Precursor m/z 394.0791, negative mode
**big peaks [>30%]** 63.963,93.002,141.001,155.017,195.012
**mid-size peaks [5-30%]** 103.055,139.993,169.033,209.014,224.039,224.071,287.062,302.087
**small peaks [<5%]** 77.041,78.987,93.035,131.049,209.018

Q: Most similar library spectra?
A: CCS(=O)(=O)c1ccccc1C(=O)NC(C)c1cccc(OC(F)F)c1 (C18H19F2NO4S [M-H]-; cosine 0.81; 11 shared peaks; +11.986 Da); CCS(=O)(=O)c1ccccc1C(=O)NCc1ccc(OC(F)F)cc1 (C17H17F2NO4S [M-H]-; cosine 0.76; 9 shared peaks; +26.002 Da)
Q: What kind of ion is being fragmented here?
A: [M-H]-
Q: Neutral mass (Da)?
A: 395.0861
Q: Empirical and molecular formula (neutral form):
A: C18H21NO5S2
Q: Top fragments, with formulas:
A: 155.017 C7H7O2S-, 141.001 C6H5O2S-, 93.002 C2H5O2S-
Q: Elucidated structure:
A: CCS(=O)(=O)c1ccccc1C(=O)NC(C)c1ccc(S(C)(=O)=O)cc1
Q: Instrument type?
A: Bruker timsTOF Pro 2
Q: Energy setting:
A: 40 eV
Q: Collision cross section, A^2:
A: 191.5
